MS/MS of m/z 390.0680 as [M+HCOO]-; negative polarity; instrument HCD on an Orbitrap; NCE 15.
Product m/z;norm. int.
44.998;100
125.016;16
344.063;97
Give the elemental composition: C17H16ClN3OS
Translate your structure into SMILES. c1(-c2cc(CNC(=O)Cc3ccccc3Cl)n(C)n2)cccs1
